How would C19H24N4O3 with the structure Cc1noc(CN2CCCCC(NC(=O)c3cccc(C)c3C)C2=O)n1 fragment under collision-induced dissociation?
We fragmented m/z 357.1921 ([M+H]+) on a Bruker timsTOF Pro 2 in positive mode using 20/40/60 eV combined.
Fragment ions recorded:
# strong [>30%]
105.070 133.065
# medium [5-30%]
77.039 79.054 103.055 305.125 357.193
# weak [<5%]
122.024 189.066 221.092 339.181
CCS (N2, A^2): 185.2
